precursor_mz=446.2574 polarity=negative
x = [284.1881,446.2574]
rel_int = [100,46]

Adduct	[M-H]-
Neutral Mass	447.2634
Formula	C26H33N5O2
Class	Benzenoids > Benzene and substituted derivatives
Smiles	CCOc1ccc(CC(=O)N2CCC3(CC2)Nc2cccnc2N=C3NC2CCCC2)cc1
Name	1-[3'-(CYCLOPENTYLAMINO)-1'H-SPIRO[PIPERIDINE-4,2'-PYRIDO[2,3-B]PYRAZIN]-1-YL]-2-(4-ETHOXYPHENYL)ETHAN-1-ONE
Instrument	Orbitrap ID-X
Collision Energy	NCE 20
